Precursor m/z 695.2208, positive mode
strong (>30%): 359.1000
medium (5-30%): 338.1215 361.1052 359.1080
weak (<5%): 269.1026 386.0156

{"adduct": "[2M+Na]+", "neutral_mass": "336.1144", "formula": "C16H20N2O4S", "rdbe": "8", "instrument": "Bruker timsTOF Pro 2", "collision_energy": "40 eV", "ccs": "249.2"}
